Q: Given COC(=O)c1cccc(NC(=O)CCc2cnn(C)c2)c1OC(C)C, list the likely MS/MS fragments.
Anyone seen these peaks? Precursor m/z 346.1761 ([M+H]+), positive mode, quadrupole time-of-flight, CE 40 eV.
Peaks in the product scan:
strong (>30%): 137.072 [C7H9N2O+] 95.062 [C5H7N2+] 314.156 [C17H20N3O3+] 137.109
CCS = 257.3
